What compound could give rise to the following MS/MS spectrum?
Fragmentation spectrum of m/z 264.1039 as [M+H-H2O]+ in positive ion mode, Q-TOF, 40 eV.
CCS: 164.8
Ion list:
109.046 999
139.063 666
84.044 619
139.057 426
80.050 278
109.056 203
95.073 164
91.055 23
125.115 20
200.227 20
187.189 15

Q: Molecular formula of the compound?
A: C14H16FNO4
Q: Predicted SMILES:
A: Cc1ccc(F)c(OCC(=O)NC2CC(C(=O)O)C2)c1
